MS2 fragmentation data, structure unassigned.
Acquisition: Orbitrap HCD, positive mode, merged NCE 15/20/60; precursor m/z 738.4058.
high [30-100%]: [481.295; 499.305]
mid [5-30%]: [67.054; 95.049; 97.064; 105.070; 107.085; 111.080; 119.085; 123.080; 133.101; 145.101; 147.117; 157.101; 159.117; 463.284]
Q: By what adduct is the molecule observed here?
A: [M+NH4]+
Q: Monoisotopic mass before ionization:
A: 720.3721
Q: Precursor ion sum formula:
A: C38H60NO13+
Q: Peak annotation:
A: 499.305 C30H43O6+, 481.295 C30H41O5+, 463.284 C30H39O4+
Q: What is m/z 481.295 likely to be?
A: C30H41O5+
Q: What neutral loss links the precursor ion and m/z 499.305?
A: C8H17NO7
Q: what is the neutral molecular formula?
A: C38H56O13
Q: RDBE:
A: 11
Q: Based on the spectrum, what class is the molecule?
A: Steroids and steroid derivatives / Steroidal glycosides
Q: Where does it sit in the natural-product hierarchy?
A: Terpenoids; Triterpenoids
Q: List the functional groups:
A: ester, ketone, alcohol, glycoside, steroid-type tetracycle
Q: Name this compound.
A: Arvenin I
Q: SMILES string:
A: CC(=O)OC(C)(C)C=CC(=O)C(C)(O)C1C(O)CC2(C)C3CC=C4C(CC(OC5OC(CO)C(O)C(O)C5O)C(=O)C4(C)C)C3(C)C(=O)CC12C
